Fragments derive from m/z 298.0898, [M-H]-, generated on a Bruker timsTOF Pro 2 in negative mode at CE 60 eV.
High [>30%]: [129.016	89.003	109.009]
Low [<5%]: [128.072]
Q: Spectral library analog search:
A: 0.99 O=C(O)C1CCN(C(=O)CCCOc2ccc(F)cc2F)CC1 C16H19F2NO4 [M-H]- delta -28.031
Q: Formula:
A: C14H15F2NO4
Q: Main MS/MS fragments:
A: 129.016 C6H3F2O-; 128.072 C6H10NO2-; 89.003 C6HO-
Q: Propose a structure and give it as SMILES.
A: O=C(COc1ccc(F)cc1F)NC1(C(=O)O)CCCC1
